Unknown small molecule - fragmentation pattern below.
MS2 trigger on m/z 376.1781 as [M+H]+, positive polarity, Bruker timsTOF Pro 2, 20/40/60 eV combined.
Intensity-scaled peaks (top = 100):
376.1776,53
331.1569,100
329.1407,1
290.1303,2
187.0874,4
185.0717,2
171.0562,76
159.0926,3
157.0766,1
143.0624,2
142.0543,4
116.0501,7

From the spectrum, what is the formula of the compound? C21H21N5O2
Notes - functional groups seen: amide, tertiary amine, benzene ring, pyrazole
Give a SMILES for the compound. NC(=O)CN1CCc2ccc(NC(=O)c3ccn(-c4ccccc4)n3)cc2C1
